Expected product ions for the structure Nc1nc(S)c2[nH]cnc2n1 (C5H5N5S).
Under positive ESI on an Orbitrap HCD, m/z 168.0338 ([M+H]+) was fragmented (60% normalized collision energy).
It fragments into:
m/z:43.0289 | ab:38; m/z:44.9792 | ab:16; m/z:55.0289 | ab:15; m/z:71.9899 | ab:15; m/z:79.0209 | ab:9; m/z:80.0240 | ab:18; m/z:81.9743 | ab:50; m/z:83.9899 | ab:35; m/z:92.0241 | ab:32; m/z:96.9853 | ab:14;
m/z:99.0009 | ab:30; m/z:107.0350 | ab:100; m/z:108.9853 | ab:65; m/z:123.9963 | ab:12; m/z:126.0119 | ab:63; m/z:134.0460 | ab:56 | assignment:C5H4N5+; m/z:151.0073 | ab:93 | assignment:C5H3N4S+
